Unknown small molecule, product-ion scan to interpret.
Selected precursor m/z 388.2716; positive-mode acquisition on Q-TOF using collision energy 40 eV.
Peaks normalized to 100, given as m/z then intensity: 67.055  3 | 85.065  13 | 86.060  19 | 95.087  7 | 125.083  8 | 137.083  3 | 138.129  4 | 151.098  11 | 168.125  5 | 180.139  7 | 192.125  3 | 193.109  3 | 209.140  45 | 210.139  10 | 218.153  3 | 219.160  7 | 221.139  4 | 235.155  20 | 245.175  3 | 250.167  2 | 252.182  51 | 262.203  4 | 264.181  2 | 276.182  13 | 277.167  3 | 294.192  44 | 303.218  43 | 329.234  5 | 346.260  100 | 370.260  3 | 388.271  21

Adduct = [M+H]+
Neutral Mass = 387.2634
Neutral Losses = C2H2O (ketene) to 346.260
Formula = C21H33N5O2
Groups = amide; aniline nitrogen; piperazine
Smiles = CC(=O)N1CCN(c2nnc(C3CC3)n2CC2CCCO2)CC12CCCCC2
